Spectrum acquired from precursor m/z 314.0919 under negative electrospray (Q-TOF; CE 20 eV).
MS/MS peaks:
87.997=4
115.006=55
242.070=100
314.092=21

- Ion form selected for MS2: [M-H]-
- Formula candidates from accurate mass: C9H19FN3O6P (-1.2 ppm), C13H18ClN3O4 (+1.9 ppm), C16H17ClF3N (-3.1 ppm), C11H23ClNO5P (-3.4 ppm), C11H14FN5O5 (+4.1 ppm); 49 CHNOPSFCl formulas within 10 ppm
- Neutral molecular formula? C13H18ClN3O4
- Compound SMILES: Cn1ncc(Cl)c1C(=O)N(CCC(=O)O)CC1CCCO1
